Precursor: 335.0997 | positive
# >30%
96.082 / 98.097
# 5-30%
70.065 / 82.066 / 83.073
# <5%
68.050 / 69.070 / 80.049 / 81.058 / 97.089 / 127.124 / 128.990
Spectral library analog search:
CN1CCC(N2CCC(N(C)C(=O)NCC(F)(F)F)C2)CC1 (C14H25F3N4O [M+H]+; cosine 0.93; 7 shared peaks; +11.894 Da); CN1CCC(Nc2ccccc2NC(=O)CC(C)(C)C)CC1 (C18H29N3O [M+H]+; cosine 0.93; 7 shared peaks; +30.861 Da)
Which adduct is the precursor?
[M+H]+
Possible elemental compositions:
C14H20ClFN2O2S (+1.9 ppm), C16H21Cl2FO2 (+6.5 ppm), C7H17ClF2N8OS (+6.5 ppm); 90 CHNOPSFCl formulas within 10 ppm
Deduce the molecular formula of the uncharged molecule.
C14H20ClFN2O2S
For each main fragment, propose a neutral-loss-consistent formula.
98.097 C6H12N+; 96.082 C6H10N+; 70.065 C4H8N+
Assign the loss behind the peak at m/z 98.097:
C8H9ClFNO2S
Unsaturation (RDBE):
5
Structural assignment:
CCN(C1CCN(C)CC1)S(=O)(=O)c1cc(F)cc(Cl)c1
Which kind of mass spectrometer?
Bruker timsTOF Pro 2
Collision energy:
60 eV
CCS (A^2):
172.5
